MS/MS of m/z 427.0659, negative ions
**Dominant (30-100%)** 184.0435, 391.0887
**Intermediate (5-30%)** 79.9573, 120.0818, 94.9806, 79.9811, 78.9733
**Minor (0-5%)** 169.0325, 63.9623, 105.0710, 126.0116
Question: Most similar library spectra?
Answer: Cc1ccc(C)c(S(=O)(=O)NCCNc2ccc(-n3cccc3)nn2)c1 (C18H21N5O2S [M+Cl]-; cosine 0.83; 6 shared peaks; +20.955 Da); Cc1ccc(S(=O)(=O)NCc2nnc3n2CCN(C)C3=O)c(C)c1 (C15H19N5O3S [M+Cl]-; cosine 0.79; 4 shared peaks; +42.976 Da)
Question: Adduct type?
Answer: [M+Cl]-
Question: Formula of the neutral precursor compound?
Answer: C19H21ClN2O3S
Question: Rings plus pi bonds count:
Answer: 10
Question: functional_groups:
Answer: lactam; sulfonamide; benzene ring; aryl chloride
Question: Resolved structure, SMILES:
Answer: Cc1ccc(S(=O)(=O)NCC2CC(=O)N(c3ccc(Cl)cc3)C2)c(C)c1
Question: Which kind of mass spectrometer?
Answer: Orbitrap ID-X, MSn scans merged into one pseudo-MS2
Question: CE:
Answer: merged NCE 15/20/40/60
